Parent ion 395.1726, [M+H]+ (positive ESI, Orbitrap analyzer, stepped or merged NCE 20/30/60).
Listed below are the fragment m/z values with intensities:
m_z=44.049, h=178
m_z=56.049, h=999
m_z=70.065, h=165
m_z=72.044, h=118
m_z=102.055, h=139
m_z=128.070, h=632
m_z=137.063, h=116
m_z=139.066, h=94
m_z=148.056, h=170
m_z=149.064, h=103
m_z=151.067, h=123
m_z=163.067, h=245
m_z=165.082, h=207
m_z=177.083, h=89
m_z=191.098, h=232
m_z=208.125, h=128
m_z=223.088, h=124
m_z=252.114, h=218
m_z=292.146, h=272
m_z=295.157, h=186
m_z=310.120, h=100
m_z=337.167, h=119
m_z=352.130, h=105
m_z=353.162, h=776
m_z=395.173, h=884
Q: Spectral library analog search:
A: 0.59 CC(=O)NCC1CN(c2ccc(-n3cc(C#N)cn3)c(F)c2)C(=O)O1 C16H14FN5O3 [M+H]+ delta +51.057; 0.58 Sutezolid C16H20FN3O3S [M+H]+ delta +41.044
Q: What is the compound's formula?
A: C18H23FN4O5
Q: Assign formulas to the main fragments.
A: 353.162 C16H22FN4O4+, 292.146 C15H19FN3O2+, 163.067 C9H8FN2+, 128.070 C6H10NO2+, 56.049 C3H6N+
Q: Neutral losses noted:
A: C2H2O (ketene) to 353.162
Q: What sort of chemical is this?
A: Piperazines
Q: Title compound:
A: Eperezolid
Q: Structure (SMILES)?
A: CC(=O)NCC1CN(c2ccc(N3CCN(C(=O)CO)CC3)c(F)c2)C(=O)O1
